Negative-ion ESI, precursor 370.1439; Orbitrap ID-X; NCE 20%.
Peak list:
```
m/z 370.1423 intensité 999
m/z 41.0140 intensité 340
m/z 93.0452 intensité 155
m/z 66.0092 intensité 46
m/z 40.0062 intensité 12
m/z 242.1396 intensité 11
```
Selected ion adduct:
[M-H]-
From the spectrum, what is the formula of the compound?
C19H22ClN5O
Structural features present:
nitrile; guanidine; benzene ring; pyridine; aryl chloride
In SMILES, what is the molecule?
N#CNC(=NCCCCCCOc1ccc(Cl)cc1)Nc1ccncc1
